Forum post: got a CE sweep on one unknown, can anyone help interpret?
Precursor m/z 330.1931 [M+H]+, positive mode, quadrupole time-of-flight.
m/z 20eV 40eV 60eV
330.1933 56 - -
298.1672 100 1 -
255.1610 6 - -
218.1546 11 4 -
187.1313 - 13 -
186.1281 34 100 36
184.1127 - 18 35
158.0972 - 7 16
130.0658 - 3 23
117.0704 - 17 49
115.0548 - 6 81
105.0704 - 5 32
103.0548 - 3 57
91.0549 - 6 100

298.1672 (C16H20N5O+) is most intense at low collision energy but is overtaken by 91.0549 (C7H7+) at high collision energy.
- What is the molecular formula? C17H23N5O2
- Molecular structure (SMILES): COC(CN1CCCC(n2cnc(C(N)=O)n2)C1)c1ccccc1
